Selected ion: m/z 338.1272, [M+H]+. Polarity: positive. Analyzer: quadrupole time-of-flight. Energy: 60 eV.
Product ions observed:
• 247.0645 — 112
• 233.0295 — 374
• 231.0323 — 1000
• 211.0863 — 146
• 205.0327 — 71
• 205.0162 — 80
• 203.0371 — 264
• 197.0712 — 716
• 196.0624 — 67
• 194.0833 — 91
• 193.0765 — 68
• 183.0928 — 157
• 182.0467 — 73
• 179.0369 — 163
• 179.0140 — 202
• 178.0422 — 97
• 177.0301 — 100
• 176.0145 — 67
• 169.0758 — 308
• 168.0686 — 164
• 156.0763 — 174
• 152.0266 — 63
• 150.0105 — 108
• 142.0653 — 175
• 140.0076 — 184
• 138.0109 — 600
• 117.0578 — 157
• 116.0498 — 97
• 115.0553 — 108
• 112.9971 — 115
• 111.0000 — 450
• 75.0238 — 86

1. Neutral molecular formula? C16H20ClN3O3
2. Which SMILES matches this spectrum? CC(C)c1c(C(=O)NC(CO)CO)cnn1-c1ccccc1Cl
3. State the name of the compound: 1-(2-chlorophenyl)-N-(1,3-dihydroxypropan-2-yl)-5-(propan-2-yl)-1H-pyrazole-4-carboxamide
